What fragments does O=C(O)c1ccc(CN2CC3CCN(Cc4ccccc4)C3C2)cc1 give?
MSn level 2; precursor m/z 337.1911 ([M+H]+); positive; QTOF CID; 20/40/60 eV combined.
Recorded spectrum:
82.065(2) = C5H8N+, 91.055(71) = C7H7+, 107.049(14) = C7H7O+, 111.092(2) = C6H11N2+, 135.045(28) = C8H7O2+, 158.096(4) = C11H12N+, 164.071(2) = C9H10NO2+, 172.113(3) = C12H14N+, 174.128(2) = C12H16N+, 186.128(4) = C13H16N+, 230.118(3) = C14H16NO2+, 245.128(7) = C14H17N2O2+, 335.176(4), 337.191(100) = C21H25N2O2+
